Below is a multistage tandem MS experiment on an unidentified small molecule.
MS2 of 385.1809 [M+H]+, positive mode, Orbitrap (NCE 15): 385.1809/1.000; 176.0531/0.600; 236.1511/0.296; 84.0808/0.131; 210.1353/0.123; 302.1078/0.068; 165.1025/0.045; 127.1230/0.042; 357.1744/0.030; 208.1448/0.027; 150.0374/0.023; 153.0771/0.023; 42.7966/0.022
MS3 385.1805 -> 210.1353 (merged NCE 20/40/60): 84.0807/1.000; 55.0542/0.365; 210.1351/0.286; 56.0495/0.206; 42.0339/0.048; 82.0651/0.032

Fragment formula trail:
C19H25N6OS+ -(C10H9NS)-> C9H16N5O+
Q: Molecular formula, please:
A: C19H24N6OS
Q: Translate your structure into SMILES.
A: Cc1c(C(=O)NC(C)Cc2nc3ccccc3s2)nnn1C1CCNCC1
